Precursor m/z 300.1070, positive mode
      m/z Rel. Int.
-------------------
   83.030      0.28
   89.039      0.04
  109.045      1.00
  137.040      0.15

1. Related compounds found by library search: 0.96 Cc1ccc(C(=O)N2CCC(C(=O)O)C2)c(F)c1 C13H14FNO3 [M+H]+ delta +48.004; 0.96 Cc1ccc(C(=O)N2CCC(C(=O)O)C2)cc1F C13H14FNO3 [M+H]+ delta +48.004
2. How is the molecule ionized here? [M+H]+
3. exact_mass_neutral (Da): 299.0991
4. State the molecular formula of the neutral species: C14H18FNO3S
5. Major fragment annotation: 137.040 C8H6FO+, 109.045 C7H6F+, 89.039 C7H5+
6. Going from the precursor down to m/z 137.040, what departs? C6H13NO2S
7. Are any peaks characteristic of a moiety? 109.045 = fluorobenzyl
8. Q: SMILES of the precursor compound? Cc1cc(F)ccc1C(=O)N1CCC(C)S(=O)(=O)CC1
9. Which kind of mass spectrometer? Bruker timsTOF Pro 2
10. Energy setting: 60 eV
11. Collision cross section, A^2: 163.9
